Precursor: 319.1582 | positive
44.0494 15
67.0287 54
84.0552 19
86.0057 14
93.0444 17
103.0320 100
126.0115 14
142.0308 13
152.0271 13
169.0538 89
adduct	[M+H]+
neutral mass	318.1514
formula	C16H22N4OS
smiles	Cc1ccc(C(C)C)c(OCCSc2nc(N)cc(N)n2)c1
instrument	Orbitrap ID-X
collision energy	NCE 60
